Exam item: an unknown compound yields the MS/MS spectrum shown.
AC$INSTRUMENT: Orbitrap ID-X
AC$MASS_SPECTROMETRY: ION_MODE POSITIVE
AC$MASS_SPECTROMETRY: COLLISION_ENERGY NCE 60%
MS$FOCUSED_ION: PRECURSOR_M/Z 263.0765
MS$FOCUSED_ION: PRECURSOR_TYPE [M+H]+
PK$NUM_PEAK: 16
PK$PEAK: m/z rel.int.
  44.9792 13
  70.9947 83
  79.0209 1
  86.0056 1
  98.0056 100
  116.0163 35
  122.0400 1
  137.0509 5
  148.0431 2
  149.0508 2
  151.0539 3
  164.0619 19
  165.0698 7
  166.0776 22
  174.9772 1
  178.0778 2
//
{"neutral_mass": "262.0688", "precursor_ion": "C12H12FN4S+", "fragments": "166.0776 C8H9FN3+; 164.0619 C8H7FN3+; 98.0056 C4H4NS+", "formula": "C12H11FN4S", "rdbe": "9", "groups": "aniline nitrogen, benzene ring, imidazole, thiazole, aryl fluoride", "smiles": "Cn1c(NCc2cscn2)nc2c(F)cccc21", "name": "4-fluoro-1-methyl-N-[(1,3-thiazol-4-yl)methyl]-1H-1,3-benzodiazol-2-amine"}
